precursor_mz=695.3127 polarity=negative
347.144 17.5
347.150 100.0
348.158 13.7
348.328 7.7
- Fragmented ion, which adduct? [2M-H]-
- Monoisotopic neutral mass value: 348.1586
- Suggest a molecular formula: C20H20N4O2
- What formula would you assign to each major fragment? 347.150 C20H19N4O2-
- MS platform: Bruker timsTOF Pro 2
- Which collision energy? 20 eV
- CCS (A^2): 260.6
